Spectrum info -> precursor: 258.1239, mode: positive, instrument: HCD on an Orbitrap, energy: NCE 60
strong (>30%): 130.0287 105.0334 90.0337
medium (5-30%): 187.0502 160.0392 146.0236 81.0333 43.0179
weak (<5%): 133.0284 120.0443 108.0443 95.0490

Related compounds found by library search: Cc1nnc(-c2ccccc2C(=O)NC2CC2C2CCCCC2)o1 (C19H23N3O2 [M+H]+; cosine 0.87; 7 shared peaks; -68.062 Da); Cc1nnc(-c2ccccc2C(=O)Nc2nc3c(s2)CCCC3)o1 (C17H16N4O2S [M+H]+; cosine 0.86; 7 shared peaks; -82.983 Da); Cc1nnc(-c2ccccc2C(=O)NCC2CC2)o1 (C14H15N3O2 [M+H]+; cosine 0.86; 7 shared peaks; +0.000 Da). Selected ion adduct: [M+H]+. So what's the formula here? C14H15N3O2. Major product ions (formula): 130.0287 C8H4NO+, 105.0334 C7H5O+, 90.0337 C6H4N+. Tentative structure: Cc1nnc(-c2ccccc2C(=O)N2CCCC2)o1.
